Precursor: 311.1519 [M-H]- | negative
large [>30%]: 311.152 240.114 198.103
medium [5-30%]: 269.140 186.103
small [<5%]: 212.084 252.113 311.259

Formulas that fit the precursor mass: C17H20N4O2 (+1.8 ppm), C9H24N6O4S (+3.9 ppm), C10H17FN10O (+6.7 ppm); 32 CHNOPSFCl formulas within 10 ppm
Which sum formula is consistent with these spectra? C17H20N4O2
Which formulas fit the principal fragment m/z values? 269.140 C15H17N4O-, 240.114 C14H14N3O-, 212.084 C12H10N3O-, 198.103 C12H12N3-, 186.103 C11H12N3-
Which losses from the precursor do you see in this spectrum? C2H2O (ketene) to 269.140
Proposed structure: CC(=O)N1CC(C(=O)Nc2cc(-c3cc(C)cc(C)c3)n[nH]2)C1
Which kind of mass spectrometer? Bruker timsTOF Pro 2
Collision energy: 20 eV
Collision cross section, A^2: 189.0
